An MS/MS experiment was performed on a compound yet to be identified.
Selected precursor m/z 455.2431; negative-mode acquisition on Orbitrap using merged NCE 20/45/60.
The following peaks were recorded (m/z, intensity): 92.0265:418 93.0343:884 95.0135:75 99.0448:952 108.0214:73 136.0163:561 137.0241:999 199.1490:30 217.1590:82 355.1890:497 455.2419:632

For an [M-H]- ion, the uncharged species has mass 455.2431 + 1.0073 = 456.2504 Da.
Filtering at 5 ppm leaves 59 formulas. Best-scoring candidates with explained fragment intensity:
C22H37ClN4O4 +0.1 ppm, 100%
C21H37N4O5P +0.5 ppm, 100%
C14H37N10O3PS -1.0 ppm, 100%
C20H33FN6O5 +1.6 ppm, 100%
C27H36O6 -1.8 ppm, 100%
Tied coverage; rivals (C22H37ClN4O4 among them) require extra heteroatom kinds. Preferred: C27H36O6, -1.8 ppm, RDBE 10.
Subformula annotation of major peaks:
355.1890 C22H27O4-, loss of C5H8O2
217.1590 C15H21O-, loss of C12H14O5
137.0241 C7H5O3-, loss of C20H30O3
136.0163 C7H4O3-, loss of C20H31O3
108.0214 C6H4O2-, loss of C21H31O4
99.0448 C5H7O2-, loss of C22H28O4
95.0135 C5H3O2-, loss of C22H32O4
93.0343 C6H5O-, loss of C21H30O5
92.0265 C6H4O-, loss of C21H31O5
Identified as CC=C(C)C(=O)OC1C=C(C)CC(OC(=O)c2ccc(O)cc2)C2C1(C)CCC2(O)C(C)C (molecular formula C27H36O6).
Biosynthetic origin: Terpenoids / Sesquiterpenoids / Daucane sesquiterpenoids
